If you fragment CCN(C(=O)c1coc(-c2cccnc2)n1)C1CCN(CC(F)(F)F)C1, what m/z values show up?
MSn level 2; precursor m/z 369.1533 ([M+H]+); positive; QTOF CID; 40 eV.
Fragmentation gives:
peakList:
  369.153: 2  # C17H20F3N4O2+
  218.093: 3  # C11H12N3O2+
  173.035: 28  # C9H5N2O2+
  152.069: 100  # C6H9F3N+
  150.053: 6  # C6H7F3N+
  145.040: 3  # C8H5N2O+
  117.045: 8  # C7H5N2+
  112.037: 5  # C3H5F3N+
  110.021: 40  # C3H3F3N+
  83.010: 4  # C2H2F3+
CCS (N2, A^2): 183.8
